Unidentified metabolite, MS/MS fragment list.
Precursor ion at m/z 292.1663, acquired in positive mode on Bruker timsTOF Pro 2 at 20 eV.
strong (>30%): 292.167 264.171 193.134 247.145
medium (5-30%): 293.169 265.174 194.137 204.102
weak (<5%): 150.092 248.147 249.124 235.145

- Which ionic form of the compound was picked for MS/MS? [M+H-H2O]+
- Formula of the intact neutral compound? C15H23N3O4
- Structure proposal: CC1Cc2c(C(=O)NC3(CO)CCOCC3)n[nH]c2C(C)O1
